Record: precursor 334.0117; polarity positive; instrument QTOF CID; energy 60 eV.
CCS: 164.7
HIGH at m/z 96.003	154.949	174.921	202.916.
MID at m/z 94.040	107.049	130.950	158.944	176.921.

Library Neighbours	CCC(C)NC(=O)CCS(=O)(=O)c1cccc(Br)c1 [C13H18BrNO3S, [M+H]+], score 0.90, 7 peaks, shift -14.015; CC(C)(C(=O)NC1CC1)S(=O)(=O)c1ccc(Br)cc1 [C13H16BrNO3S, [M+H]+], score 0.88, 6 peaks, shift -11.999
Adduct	[M+H]+
Formula	C12H16BrNO3S
Precursor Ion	C12H17BrNO3S+
Smiles	CC(CS(=O)(=O)c1ccc(Br)cc1)C(=O)N(C)C
